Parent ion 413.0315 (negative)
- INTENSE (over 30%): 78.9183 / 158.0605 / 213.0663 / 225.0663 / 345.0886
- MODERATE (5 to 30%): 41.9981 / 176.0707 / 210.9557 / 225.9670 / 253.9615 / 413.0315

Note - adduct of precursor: [M-H]-
Neutral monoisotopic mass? 414.0379
Composition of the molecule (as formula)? C20H16BrFN2O2
Major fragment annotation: 225.9670 C9H6BrFN-, 225.0663 C13H9N2O2-, 213.0663 C12H9N2O2-, 210.9557 C9H5BrF-, 158.0605 C10H8NO-, 78.9183 Br-, 41.9981 CNO-
Identify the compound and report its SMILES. Cn1cc(C(=O)NC2CC2c2ccc(Br)c(F)c2)c2ccccc2c1=O
Compound: N-[(1R,2S)-2-(4-bromo-3-fluorophenyl)cyclopropyl]-2-methyl-1-oxo-1,2-dihydroisoquinoline-4-carboxamide
MS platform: Orbitrap ID-X
Energy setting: NCE 30
